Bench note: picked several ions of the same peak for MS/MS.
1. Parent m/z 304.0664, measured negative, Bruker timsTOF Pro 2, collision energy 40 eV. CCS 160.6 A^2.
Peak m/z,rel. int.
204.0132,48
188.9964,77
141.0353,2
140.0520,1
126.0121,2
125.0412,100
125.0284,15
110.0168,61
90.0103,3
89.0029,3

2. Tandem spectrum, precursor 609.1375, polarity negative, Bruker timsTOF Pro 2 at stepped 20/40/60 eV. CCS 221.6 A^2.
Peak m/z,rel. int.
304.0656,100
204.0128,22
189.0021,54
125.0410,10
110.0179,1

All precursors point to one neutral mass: 305.0737 from 304.0664 as [M-H]-; 305.0724 from 609.1375 as [2M-H]-.
1. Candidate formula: C12H16FNO5S
2. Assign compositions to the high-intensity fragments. from the [M-H]- precursor, 204.0132 C7H7FNO3S-; 125.0412 C7H6FO-; 110.0168 C6H3FO-; 89.0029 C6HO-
3. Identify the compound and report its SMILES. COc1cc(S(=O)(=O)NC(C(=O)O)C(C)C)ccc1F
